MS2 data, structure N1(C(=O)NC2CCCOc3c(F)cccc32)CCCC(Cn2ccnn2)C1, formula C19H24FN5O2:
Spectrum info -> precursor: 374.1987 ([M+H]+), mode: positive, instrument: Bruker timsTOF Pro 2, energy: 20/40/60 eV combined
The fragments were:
mz;I (%)
81.0710;3
91.0550;2
96.0815;2
98.0973;13
109.0457;12
115.0551;6
117.0708;14
125.0407;14
127.0552;2
137.0770;2
141.1031;30
145.0657;12
150.0486;4
165.0719;61
167.1298;7
182.1296;3
193.1093;83
210.1357;100
305.1664;3
374.1992;6
Ion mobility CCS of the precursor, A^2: 185.0
